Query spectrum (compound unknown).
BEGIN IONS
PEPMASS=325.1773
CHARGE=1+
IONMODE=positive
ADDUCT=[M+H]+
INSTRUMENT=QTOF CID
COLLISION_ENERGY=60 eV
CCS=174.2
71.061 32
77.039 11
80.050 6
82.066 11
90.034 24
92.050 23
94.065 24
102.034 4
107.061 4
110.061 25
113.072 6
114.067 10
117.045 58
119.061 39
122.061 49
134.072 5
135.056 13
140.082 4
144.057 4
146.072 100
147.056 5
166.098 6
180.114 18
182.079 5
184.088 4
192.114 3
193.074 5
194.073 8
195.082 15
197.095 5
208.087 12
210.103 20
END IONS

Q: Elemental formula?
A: C17H20N6O
Q: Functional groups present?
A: nitrile, pyridine, pyrrolidine, pyrimidine
Q: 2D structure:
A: Cc1ccnc(N2CCC(c3cc(O)nc(N(C)C)n3)C2)c1C#N
